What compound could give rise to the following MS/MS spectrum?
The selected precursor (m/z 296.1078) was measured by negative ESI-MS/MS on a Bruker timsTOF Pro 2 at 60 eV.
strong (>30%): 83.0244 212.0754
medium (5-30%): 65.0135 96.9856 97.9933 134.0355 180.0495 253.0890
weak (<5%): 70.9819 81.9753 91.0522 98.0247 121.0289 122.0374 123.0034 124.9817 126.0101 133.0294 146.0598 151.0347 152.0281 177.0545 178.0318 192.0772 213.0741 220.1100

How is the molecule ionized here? [M-H]-
What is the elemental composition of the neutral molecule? C13H19N3O3S
Give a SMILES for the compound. N(C(C)=O)c1nc(C(=O)N2CCCC(OC)CC2)cs1
